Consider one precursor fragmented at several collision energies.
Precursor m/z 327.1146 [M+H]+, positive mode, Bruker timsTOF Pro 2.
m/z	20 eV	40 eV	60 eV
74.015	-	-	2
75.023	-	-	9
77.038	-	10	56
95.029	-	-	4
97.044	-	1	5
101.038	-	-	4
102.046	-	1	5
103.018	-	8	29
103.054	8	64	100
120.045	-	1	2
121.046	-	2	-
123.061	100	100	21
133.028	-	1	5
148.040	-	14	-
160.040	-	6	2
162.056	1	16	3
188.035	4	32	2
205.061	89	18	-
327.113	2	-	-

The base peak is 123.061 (C8H8F+) when the collision energy is low and 103.054 (C8H7+) when it is high.
Q: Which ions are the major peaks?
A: 205.061 C10H9N2O3+, 188.035 C10H6NO3+, 148.040 C8H6NO2+, 123.061 C8H8F+, 103.054 C8H7+, 103.018 C7H3O+, 77.038 C6H5+
Q: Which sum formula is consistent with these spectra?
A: C18H15FN2O3
Q: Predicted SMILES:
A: CC(NC(=O)c1ccc2c(c1)C(=O)N(C)C2=O)c1cccc(F)c1
